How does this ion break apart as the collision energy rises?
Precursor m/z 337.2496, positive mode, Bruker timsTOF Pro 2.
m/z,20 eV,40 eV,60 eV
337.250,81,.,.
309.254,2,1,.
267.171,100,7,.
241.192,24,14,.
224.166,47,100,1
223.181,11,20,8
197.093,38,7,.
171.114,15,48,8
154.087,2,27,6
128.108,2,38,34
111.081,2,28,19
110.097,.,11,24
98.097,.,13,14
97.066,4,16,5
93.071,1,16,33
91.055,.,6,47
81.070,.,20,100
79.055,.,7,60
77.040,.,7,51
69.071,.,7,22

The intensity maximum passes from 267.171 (C14H23N2O3+) at low energy to 81.070 (C6H9+) at high energy.
adduct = [M+H]+
fragments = 267.171 C14H23N2O3+; 241.192 C13H25N2O2+; 224.166 C13H22NO2+; 223.181 C13H23N2O+; 197.093 C9H13N2O3+; 171.114 C8H15N2O2+; 154.087 C8H12NO2+; 128.108 C7H14NO+
formula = C19H32N2O3
smiles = CC(C(=O)NCC1(CNC(=O)C(C)C2CC2)CCOCC1)C1CC1
